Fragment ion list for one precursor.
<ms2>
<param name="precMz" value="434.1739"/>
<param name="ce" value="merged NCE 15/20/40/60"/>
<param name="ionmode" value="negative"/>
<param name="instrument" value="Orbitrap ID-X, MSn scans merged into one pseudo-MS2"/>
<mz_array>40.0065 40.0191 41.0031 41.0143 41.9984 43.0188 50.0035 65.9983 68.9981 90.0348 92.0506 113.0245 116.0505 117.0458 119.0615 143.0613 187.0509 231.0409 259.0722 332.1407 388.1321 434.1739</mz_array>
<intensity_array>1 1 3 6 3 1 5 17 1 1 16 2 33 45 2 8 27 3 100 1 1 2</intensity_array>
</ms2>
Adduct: [M-H]-
Formula: C24H25N3O5
Smiles: CCOC(=O)c1nn(-c2ccccc2)c(=O)cc1OCC(=O)Nc1ccc(C(C)C)cc1
